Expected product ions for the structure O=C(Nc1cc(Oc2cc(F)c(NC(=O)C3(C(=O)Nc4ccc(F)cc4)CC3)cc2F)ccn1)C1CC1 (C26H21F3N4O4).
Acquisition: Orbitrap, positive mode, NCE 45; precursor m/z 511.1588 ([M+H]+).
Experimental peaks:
FAINT	138.0350 / 312.0780 / 382.1037
MODERATE	69.0335 / 188.0508 / 238.0789 / 264.0582 / 288.0948 / 443.1322
INTENSE	206.0614 / 306.1052 / 332.0841
